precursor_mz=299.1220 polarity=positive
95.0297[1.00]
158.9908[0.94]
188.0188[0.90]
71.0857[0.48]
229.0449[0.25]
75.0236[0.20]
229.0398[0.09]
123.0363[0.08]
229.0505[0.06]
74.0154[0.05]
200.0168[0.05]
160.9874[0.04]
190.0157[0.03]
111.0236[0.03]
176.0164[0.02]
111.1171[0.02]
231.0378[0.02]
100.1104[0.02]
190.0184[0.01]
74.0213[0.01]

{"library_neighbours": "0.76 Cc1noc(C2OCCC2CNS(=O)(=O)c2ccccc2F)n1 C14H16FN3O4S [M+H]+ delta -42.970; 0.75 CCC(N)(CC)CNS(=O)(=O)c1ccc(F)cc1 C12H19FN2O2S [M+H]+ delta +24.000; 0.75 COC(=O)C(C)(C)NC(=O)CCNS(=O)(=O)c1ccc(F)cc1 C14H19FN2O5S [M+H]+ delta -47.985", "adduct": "[M+H]+", "formula": "C14H19FN2O2S", "fragments": "229.0449 C9H10FN2O2S+, 188.0188 C7H7FNO2S+, 158.9908 C6H4FO2S+, 95.0297 C6H4F+, 74.0154 C6H2+, 71.0857 C5H11+", "smiles": "CC(C)(C)CN(CCC#N)S(=O)(=O)c1ccccc1F", "instrument": "Bruker timsTOF Pro 2", "collision_energy": "stepped 20/40/60 eV", "ccs": "158.1"}
